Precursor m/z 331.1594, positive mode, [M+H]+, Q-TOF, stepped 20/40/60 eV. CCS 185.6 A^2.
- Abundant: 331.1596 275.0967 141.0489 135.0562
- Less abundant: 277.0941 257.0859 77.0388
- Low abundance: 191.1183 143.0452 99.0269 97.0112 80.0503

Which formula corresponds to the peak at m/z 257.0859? C13H13N4S+. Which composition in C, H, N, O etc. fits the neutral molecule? C17H22N4OS. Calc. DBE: 9. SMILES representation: c12nc(NC(=O)c3cc(C4CC4)n(C(C)(C)C)n3)sc1CCC2. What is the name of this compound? 1-tert-butyl-N-{4H,5H,6H-cyclopenta[d][1,3]thiazol-2-yl}-5-cyclopropyl-1H-pyrazole-3-carboxamide.
